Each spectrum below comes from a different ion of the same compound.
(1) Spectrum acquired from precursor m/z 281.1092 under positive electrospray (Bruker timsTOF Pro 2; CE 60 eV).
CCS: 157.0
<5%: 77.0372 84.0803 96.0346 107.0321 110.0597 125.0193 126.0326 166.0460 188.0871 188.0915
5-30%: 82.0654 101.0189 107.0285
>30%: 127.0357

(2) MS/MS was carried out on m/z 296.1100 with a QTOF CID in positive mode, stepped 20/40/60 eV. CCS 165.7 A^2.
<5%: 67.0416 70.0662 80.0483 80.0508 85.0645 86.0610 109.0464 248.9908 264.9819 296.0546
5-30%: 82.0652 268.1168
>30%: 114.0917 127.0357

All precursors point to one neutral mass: 312.1281 from 281.1092 as [M+H-CH3OH]+; 312.1293 from 296.1100 as [M+H-NH3]+.
FORMULA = C15H18F2N2O3
FRAGMENTS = from the [M+H-CH3OH]+ precursor, 127.0357 C7H5F2+, 110.0597 C6H8NO+, 107.0285 C7H4F+, 82.0654 C5H8N+
SMILES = c1c(F)ccc(CC(=O)N2CCCC2(COC)C(N)=O)c1F
